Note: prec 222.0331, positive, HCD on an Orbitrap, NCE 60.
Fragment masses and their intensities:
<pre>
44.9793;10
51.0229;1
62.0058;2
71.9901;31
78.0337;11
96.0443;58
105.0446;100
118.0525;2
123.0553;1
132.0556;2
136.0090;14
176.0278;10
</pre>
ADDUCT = [M+H]+
FORMULA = C9H7N3O2S
SMILES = O=C(O)c1csc(Nc2ccccn2)n1
